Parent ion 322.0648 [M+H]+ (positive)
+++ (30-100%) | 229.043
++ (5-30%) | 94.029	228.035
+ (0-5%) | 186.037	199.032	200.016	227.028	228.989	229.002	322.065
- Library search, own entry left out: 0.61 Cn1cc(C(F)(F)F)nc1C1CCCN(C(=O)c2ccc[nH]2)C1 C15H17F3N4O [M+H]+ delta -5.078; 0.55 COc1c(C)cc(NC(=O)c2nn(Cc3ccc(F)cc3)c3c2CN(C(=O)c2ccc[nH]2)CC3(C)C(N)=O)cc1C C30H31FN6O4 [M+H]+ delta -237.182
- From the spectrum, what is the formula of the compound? C17H11N3O2S
- Annotated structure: O=c1c2cc(-c3ccccc3)sc2ncn1N=Cc1ccco1
- Which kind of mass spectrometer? Orbitrap ID-X
- Energy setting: NCE 30%
